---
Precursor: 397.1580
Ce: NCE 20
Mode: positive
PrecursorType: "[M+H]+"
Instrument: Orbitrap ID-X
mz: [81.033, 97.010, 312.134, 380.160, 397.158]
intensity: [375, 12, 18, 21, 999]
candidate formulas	C22H24N2O3S (-0.1 ppm), C9H27Cl2FN10S (+1.3 ppm), C14H28N4O5S2 (+1.5 ppm), C19H22F2N2O5 (+2.6 ppm), C17H24F4N2O2S (+3.2 ppm); 70 CHNOPSFCl formulas within 5 ppm
formula	C22H24N2O3S
smiles	C1(CC)CCc2nc3sc(C(=O)c4cc(OC)ccc4OC)c(N)c3cc2C1
name	(3-amino-6-ethyl-5,6,7,8-tetrahydrothieno[2,3-b]quinolin-2-yl)(2,5-dimethoxyphenyl)methanone
